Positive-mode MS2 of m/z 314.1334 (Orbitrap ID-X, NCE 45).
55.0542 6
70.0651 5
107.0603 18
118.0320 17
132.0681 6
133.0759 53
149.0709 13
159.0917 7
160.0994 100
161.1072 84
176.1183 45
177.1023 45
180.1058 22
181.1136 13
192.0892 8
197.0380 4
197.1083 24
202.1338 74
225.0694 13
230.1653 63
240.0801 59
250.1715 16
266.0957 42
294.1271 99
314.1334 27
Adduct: [M+H]+
Candidate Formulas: C14H20FN3O2S (+0.3 ppm), C9H21ClFN7S (+3.0 ppm), C13H19N3O6 (-4.0 ppm); 16 CHNOPSFCl formulas within 5 ppm
Formula: C14H20FN3O2S
Neutral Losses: FH (hydrogen fluoride) to 294.1271
Groups: sulfonamide; pyridine; piperidine; pyrrolidine
Smiles: O=S(=O)(c1ccnc(N2CCCC(F)C2)c1)N1CCCC1
Name: 2-(3-fluoropiperidin-1-yl)-4-(pyrrolidine-1-sulfonyl)pyridine
